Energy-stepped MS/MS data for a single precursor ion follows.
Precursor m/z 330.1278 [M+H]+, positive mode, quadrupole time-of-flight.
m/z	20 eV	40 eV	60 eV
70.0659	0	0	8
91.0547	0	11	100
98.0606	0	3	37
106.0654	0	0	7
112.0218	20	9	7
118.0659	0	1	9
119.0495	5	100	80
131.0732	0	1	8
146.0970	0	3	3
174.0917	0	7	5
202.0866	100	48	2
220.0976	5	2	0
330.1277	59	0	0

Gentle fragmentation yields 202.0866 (C12H12NO2+) as the main ion, while stronger fragmentation makes 91.0547 (C7H7+) the main ion.
Formula: C17H19N3O2S
Smiles: C1(=O)CCCN1Cc1cccc(C(=O)NCc2nc(C)cs2)c1
